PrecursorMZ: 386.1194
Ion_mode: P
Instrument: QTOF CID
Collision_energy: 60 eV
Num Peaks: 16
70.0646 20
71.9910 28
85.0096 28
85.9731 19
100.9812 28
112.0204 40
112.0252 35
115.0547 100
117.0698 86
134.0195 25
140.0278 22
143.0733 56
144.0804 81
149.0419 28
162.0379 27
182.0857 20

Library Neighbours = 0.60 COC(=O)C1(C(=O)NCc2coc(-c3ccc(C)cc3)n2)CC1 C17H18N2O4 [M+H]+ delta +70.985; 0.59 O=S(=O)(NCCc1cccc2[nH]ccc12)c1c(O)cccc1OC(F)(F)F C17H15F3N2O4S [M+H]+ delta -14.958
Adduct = [M+Na]+
Formula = C20H15F2N5
Fragments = 117.0698 C9H9+, 115.0547 C9H7+
Rdbe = 15
Smiles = Fc1ccccc1-c1nnc2ccc(N3CCc4c(F)cccc4C3)nn12
